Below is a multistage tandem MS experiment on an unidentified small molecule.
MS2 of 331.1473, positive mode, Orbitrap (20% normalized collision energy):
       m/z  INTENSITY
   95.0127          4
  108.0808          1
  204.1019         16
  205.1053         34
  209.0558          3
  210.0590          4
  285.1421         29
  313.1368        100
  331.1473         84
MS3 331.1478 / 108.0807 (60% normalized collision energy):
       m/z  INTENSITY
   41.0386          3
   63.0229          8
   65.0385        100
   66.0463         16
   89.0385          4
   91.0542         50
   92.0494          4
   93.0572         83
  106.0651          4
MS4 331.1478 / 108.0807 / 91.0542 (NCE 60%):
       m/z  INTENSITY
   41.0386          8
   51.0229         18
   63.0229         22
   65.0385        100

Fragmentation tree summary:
C18H23N2O2S+, minus C11H13NO2S gives C7H10N+, minus H3N gives C7H7+
- Precursor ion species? [M+H]+
- Give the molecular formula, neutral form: C18H22N2O2S
- Chemotaxonomic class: Benzene and substituted derivatives / Aniline and substituted anilines
- Any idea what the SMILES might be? CCCC1CC(C)(c2csc(Nc3ccc(C)cc3)n2)OC1=O
